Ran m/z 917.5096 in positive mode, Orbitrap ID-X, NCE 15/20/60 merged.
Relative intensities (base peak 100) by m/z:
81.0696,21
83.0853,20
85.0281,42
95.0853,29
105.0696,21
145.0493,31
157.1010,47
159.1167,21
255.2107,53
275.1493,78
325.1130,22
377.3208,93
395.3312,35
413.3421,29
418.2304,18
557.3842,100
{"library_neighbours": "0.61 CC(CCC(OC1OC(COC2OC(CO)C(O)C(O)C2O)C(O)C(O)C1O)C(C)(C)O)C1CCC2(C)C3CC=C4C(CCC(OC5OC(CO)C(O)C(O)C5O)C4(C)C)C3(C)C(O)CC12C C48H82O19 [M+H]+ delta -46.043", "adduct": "[M+H]+", "formula": "C46H76O18", "fragments": "557.3842 C34H53O6+; 275.1493 C13H23O6+; 85.0281 C4H5O2+", "smiles": "CC(C)=C(C)CC(OC1OC(CO)C(O)C(O)C1O)C(C)C1CCC2C3CC=C4CC(OC5OC(COC6OC(CO)C(O)C(O)C6O)C(O)C(O)C5O)CC(O)C4(C)C3CCC12C", "name": "challenge-130"}
